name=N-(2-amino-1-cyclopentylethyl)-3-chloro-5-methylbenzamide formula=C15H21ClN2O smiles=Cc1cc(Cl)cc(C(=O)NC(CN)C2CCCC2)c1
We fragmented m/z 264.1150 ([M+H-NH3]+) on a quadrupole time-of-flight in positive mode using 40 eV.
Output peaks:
| m/z | rel. int. | ion |
|---|---|---|
| 77.0385 | 5 | C6H5+ |
| 95.0868 | 13 | C7H11+ |
| 125.0170 | 98 | C7H6Cl+ |
| 152.0279 | 23 | C8H7ClN+ |
| 153.0105 | 100 | C8H6ClO+ |
